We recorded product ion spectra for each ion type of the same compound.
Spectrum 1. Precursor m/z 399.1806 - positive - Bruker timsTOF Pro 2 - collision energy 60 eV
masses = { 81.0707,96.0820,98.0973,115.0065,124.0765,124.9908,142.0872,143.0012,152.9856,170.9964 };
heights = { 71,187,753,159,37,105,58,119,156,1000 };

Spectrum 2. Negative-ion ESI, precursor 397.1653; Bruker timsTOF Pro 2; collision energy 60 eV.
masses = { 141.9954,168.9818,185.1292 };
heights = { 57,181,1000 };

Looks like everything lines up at 398.1733 from 399.1806 as [M+H]+, 398.1726 from 397.1653 as [M-H]- neutral.
1. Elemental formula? C18H27ClN4O4
2. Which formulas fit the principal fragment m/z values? from the [M+H]+ precursor, 170.9964 C6H4ClN2O2+; 152.9856 C6H2ClN2O+; 115.0065 C4H4ClN2+; 98.0973 C6H12N+; 96.0820 C6H10N+
3. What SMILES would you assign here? CC(C)Oc1ncc(Cl)cc1NC(=O)N1CCCC(N(C)CC(=O)O)CC1
4. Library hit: 2-[(1-{[5-chloro-2-(propan-2-yloxy)pyridin-3-yl]carbamoyl}azepan-4-yl)(methyl)amino]acetic acid
